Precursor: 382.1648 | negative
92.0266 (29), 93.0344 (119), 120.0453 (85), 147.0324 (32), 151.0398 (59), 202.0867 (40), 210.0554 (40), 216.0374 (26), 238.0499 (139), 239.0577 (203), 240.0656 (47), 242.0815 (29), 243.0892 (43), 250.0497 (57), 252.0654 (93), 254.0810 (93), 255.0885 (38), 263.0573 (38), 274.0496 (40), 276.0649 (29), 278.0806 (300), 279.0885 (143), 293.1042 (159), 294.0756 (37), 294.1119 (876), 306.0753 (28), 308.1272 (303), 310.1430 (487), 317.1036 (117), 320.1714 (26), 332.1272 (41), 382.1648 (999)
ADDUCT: [M-H]-
FORMULA: C22H25NO5
FRAGMENTS: 310.1430 C19H20NO3-; 308.1272 C19H18NO3-; 294.1119 C18H16NO3-; 293.1042 C18H15NO3-; 279.0885 C17H13NO3-; 278.0806 C17H12NO3-; 239.0577 C14H9NO3-; 93.0344 C6H5O-
CLASS: Organoheterocyclic compounds > Quinolines and derivatives > Phenylquinolines
SMILES: COc1ccc(C2(O)c3c(ccc(CC=C(C)C)c3O)NC(=O)C2OC)cc1
NAME: peniprequinolone
REPORTED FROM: Penicillium simplicissimum, Penicillium janczewskii and others
INSTRUMENT: Orbitrap ID-X, MSn scans merged into one pseudo-MS2
COLLISION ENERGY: NCE 20/40/45/60 merged
